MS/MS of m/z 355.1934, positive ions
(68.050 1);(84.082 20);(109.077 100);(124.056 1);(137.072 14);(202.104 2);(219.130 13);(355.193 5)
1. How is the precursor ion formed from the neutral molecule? [M+H]+
2. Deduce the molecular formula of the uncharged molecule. C20H23FN4O
3. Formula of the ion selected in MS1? C20H24FN4O+
4. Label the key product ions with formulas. 219.130 C13H16FN2+, 137.072 C7H9N2O+, 109.077 C6H9N2+, 84.082 C5H10N+
5. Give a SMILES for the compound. Cc1nn(C)cc1CC(=O)N1CCC(c2c[nH]c3ccc(F)cc23)CC1
6. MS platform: Bruker timsTOF Pro 2
7. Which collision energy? 40 eV
8. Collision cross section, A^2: 180.2
